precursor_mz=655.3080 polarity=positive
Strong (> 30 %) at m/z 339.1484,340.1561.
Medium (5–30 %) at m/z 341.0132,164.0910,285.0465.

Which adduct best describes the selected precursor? [2M+Na]+. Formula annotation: C18H21FN2O2. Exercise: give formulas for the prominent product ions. 339.1484 C18H21FN2NaO2+. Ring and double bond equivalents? 9. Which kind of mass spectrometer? Bruker timsTOF Pro 2. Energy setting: 60 eV. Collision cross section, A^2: 272.2.
